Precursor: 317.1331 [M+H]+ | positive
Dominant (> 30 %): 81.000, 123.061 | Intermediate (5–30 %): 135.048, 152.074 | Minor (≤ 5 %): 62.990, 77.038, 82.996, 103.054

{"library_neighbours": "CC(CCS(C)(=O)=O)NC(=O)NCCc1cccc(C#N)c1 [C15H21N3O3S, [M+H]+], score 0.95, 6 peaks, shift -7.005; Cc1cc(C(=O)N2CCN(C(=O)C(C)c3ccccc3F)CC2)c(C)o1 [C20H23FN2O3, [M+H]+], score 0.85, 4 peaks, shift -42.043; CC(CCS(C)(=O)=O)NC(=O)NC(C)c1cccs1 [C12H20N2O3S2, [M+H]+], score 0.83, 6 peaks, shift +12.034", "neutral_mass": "316.1257", "candidate_formulas": "C14H21FN2O3S (+0.4 ppm), C12H23F3N2S2 (+1.1 ppm), C14H16N6O3 (-8.1 ppm); 52 CHNOPSFCl formulas within 10 ppm", "formula": "C14H21FN2O3S", "smiles": "Cc1ccc(CNC(=O)NC(C)CCS(C)(=O)=O)cc1F", "instrument": "Bruker timsTOF Pro 2", "collision_energy": "40 eV", "ccs": "170.3"}
